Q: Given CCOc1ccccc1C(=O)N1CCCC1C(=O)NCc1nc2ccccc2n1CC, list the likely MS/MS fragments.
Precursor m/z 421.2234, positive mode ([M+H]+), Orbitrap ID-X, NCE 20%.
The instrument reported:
421.223:100 149.060:36 246.113:30 218.118:30 403.214:15
